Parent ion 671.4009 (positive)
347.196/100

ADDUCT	[2M+Na]+
FORMULA	C18H24N6
PRECURSOR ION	C36H48N12Na+
FRAGMENTS	347.196 C18H24N6Na+
INSTRUMENT	Bruker timsTOF Pro 2
COLLISION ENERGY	20 eV
CCS	266.2
